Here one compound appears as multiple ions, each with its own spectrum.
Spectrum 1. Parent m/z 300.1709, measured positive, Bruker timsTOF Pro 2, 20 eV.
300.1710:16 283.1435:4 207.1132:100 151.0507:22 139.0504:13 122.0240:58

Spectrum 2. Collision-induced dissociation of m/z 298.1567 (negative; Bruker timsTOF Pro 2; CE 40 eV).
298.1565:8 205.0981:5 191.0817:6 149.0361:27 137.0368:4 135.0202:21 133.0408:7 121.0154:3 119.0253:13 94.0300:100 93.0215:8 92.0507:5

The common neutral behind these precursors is 299.1636 from 300.1709 as [M+H]+; 299.1640 from 298.1567 as [M-H]-.
formula: C17H21N3O2
fragments: from the [M+H]+ precursor, 283.1435 C17H19N2O2+, 207.1132 C11H15N2O2+, 151.0507 C7H7N2O2+, 139.0504 C6H7N2O2+, 122.0240 C6H4NO2+
smiles: CC(C)C(CNC(=O)c1ccc(O)nc1)Nc1ccccc1
